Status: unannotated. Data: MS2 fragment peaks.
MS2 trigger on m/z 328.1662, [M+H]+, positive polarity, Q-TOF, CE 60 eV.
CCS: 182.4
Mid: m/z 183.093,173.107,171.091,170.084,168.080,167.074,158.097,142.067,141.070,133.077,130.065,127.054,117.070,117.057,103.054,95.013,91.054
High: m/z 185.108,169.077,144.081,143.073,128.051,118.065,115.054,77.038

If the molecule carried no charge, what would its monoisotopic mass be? 327.1583. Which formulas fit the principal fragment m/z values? 185.108 C12H13N2+; 169.077 C11H9N2+; 77.038 C6H5+. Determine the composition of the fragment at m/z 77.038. C6H5+. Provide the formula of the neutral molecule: C18H21N3O3. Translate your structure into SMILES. COC(=O)C1(C(=O)NCc2c(C)nn(-c3ccccc3)c2C)CC1.
